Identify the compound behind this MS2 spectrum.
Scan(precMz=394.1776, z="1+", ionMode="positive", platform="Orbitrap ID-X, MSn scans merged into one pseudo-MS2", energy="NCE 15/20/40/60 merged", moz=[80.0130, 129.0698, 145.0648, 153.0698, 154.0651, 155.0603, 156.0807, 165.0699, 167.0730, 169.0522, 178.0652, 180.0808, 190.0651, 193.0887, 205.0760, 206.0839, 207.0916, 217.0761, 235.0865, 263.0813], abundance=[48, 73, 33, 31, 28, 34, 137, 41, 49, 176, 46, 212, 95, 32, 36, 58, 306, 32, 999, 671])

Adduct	[M+H]+
Neutral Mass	393.1689
Precursor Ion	C22H24N3O4+
Fragments	263.0813 C16H11N2O2+, 235.0865 C15H11N2O+, 217.0761 C15H9N2+, 207.0916 C14H11N2+, 206.0839 C14H10N2+, 205.0760 C14H9N2+, 129.0698 C10H9+, 80.0130 C4H2NO+
Formula	C22H23N3O4
Rdbe	13
Groups	carboxylic acid, amide, benzene ring
Smiles	c1ccc2cccc(-c3ccc(=O)n(CC(=O)NC(CC(C)C)C(=O)O)n3)c2c1
